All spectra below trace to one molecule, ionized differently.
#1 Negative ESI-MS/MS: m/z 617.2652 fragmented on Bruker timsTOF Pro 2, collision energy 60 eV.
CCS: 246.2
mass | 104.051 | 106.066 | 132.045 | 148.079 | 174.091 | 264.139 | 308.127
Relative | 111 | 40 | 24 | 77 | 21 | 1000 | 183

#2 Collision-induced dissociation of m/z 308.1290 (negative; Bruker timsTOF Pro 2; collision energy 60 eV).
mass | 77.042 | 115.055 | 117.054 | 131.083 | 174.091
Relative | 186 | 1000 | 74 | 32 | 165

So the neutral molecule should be 309.1362 from 617.2652 as [2M-H]-; 309.1363 from 308.1290 as [M-H]-.
What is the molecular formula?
C19H19NO3
Peak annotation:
from the [M-H]- precursor, 174.091 C11H12NO-, 115.055 C9H7-
Q: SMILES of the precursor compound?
C1(CC(=O)NCc2cccc(C(=O)O)c2)CCc2ccccc21
